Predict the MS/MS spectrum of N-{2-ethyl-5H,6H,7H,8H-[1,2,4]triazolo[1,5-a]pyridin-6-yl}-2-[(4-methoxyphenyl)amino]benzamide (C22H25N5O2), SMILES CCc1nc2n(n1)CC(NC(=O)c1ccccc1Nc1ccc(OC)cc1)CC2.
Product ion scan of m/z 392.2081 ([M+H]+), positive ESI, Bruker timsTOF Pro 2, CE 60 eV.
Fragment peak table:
#m/z (Th)	Relative intensity %	assignment
111.0794	3
124.0871	3	C6H10N3+
150.1031	4	C8H12N3+
154.0657	3	C11H8N+
155.0725	2	C11H9N+
182.0839	3	C12H10N2+
183.0684	100
195.0679	2
211.0632	10
226.0865	9	C14H12NO2+
Ion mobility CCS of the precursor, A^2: 189.6
